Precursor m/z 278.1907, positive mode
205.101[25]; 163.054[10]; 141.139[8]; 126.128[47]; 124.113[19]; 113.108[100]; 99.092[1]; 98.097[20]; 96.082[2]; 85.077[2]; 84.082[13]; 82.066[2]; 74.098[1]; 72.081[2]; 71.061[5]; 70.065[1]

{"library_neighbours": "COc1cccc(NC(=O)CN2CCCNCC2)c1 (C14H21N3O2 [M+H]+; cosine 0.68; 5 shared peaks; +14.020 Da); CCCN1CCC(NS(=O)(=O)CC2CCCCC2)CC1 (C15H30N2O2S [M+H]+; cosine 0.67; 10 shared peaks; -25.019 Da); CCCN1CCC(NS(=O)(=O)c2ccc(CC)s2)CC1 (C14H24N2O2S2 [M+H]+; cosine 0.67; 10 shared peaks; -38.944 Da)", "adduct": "[M+H]+", "candidate_formulas": "C20H23N (+1.3 ppm), C17H24FNO (-2.8 ppm), C12H27N3O2S (+3.7 ppm); 7 CHNOPSFCl formulas within 10 ppm", "formula": "C12H27N3O2S", "neutral_losses": "C4H11N (diethylamine) to 205.101", "diagnostic_ions": "84.082 = tetrahydropyridinium (piperidine type)", "groups": "tertiary amine; sulfonamide; piperidine", "smiles": "CCCN1CCC(NS(=O)(=O)N(CC)CC)CC1", "name": "diethyl[(1-propylpiperidin-4-yl)sulfamoyl]amine", "instrument": "Bruker timsTOF Pro 2", "collision_energy": "40 eV", "ccs": "160.6"}
